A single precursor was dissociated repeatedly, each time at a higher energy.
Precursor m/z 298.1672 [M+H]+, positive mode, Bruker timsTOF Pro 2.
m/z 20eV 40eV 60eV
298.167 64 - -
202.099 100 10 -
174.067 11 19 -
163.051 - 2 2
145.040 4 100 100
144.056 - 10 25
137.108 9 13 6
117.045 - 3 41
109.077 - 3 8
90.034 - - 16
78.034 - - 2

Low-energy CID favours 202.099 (C11H12N3O+), whereas high-energy CID favours 145.040 (C8H5N2O+).
{"formula": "C16H19N5O", "smiles": "C(=O)(NCCCn1nc(C)cc1C)c1cn2ccccc2n1"}
